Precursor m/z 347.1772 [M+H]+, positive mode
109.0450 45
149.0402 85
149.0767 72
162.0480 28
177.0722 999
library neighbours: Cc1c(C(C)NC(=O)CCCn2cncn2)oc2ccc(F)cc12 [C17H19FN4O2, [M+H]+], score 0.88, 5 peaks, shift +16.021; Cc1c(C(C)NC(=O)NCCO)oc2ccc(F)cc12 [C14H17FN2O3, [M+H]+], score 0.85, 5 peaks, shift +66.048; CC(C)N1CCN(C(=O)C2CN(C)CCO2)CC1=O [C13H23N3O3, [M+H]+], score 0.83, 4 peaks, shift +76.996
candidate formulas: C19H23FN2O3 (+1.9 ppm), C12H20F2N8O2 (+6.3 ppm), C12H28F2N4OS2 (+7.7 ppm); 57 CHNOPSFCl formulas within 10 ppm
formula: C19H23FN2O3
precursor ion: C19H24FN2O3+
fragments: 177.0722 C11H10FO+; 149.0767 C10H10F+; 149.0402 C9H6FO+; 109.0450 C7H6F+
diagnostic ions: 109.0450 = fluorobenzyl
groups: amide, benzene ring, furan, aryl fluoride
smiles: Cc1c(C(C)NC(=O)CCCNC(=O)C2CC2)oc2ccc(F)cc12
name: 4-(cyclopropylformamido)-N-[1-(5-fluoro-3-methyl-1-benzofuran-2-yl)ethyl]butanamide
instrument: Bruker timsTOF Pro 2
collision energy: 40 eV
ccs: 191.1
